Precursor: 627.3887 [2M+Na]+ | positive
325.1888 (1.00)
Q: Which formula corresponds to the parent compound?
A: C18H26N2O2
Q: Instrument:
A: Bruker timsTOF Pro 2
Q: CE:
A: 40 eV
Q: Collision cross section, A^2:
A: 245.1
